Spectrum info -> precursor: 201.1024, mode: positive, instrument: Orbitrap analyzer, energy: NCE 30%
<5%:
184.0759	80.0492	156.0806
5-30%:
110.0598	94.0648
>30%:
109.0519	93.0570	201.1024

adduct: [M+H]+
candidate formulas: C4H14ClFN6 (-0.6 ppm), C12H12N2O (+0.8 ppm), C9H13FN2O2 (-4.9 ppm)
formula: C12H12N2O
fragments: 110.0598 C6H8NO+, 109.0519 C6H7NO+, 93.0570 C6H7N+
smiles: Oc1ccccc1NCc1ccccn1
